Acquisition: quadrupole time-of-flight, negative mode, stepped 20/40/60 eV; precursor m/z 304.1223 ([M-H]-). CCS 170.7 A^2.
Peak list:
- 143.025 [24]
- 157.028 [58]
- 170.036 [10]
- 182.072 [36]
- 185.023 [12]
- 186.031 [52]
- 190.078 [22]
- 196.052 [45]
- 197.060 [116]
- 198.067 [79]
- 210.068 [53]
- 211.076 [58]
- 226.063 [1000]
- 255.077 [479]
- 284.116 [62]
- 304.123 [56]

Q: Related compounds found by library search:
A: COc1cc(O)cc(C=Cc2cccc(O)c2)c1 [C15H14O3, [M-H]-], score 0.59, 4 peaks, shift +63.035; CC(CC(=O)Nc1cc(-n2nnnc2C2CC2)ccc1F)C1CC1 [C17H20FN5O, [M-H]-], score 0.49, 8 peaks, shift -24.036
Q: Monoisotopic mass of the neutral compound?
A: 305.1288
Q: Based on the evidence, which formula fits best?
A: C14H16FN5O2
Q: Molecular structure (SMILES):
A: CCOCC(=O)Nc1cc(-n2nnnc2C2CC2)ccc1F
